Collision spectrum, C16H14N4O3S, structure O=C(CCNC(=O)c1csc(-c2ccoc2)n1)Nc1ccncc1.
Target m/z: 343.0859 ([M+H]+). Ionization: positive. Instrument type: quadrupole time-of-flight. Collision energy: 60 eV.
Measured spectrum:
95.060 : 100 = C5H7N2+; 177.996 : 72 = C8H4NO2S+; 150.001 : 15 = C7H4NOS+; 96.045 : 10; 106.029 : 10 = C6H4NO+; 134.061 : 7 = C8H8NO+; 78.034 : 6 = C5H4N+; 179.992 : 6
92.050 : 3; 122.005 : 2 = C6H4NS+; 149.071 : 2 = C8H9N2O+; 162.053 : 2
